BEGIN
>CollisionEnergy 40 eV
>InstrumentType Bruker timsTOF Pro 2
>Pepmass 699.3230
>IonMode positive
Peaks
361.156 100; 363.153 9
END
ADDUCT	[2M+Na]+
FORMULA	C17H26N2O3S
